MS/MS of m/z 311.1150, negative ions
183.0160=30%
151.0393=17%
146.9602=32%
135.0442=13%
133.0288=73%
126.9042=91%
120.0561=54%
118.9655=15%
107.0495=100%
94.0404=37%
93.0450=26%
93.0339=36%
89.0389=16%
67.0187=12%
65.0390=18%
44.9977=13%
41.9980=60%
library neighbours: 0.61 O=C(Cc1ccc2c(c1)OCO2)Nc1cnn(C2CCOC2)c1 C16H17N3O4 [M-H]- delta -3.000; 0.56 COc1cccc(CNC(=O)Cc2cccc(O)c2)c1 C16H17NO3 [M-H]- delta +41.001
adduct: [M-H]-
formula: C16H16N4O3
precursor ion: C16H15N4O3-
diagnostic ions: 41.9980 = cyanate
groups: amide; benzene ring; pyrimidine
smiles: O=C(Cc1ccc2c(c1)OCO2)N1CC(Nc2ccncn2)C1
instrument: Orbitrap ID-X
collision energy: 60% (normalized)
